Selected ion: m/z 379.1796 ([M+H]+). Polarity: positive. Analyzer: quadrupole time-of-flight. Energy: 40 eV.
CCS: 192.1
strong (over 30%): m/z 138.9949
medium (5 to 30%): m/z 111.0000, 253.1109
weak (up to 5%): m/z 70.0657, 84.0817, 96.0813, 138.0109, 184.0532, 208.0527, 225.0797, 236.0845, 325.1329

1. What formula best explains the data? C20H27ClN2O3
2. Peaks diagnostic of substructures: 70.0657 = pyrrolinium (proline/pyrrolidine immonium)
3. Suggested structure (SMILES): C(=O)(C(C)OCC1CC1)N1CCC(N(CC)C(=O)c2ccc(Cl)cc2)C1
